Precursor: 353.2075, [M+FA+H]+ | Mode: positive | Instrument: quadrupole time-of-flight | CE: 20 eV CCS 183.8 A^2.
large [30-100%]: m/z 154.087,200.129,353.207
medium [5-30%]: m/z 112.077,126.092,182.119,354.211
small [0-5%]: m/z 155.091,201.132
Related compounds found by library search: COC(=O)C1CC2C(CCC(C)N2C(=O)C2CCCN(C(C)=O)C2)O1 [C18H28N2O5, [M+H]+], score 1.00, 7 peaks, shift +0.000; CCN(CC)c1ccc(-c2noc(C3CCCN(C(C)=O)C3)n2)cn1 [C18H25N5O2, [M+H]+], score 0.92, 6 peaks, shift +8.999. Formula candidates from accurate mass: C17H26N2O3 (+1.3 ppm), C15H28F2N2S (+2.0 ppm), C10H23FN8O2 (+6.3 ppm), C15H23FN6 (-6.8 ppm); 14 CHNOPSFCl formulas within 10 ppm. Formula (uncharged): C17H26N2O3. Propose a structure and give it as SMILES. COc1ccnc(CN2CCOCC3(CCCC3)C2)c1OC. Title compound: 10-[(3,4-dimethoxypyridin-2-yl)methyl]-7-oxa-10-azaspiro[4.6]undecane.
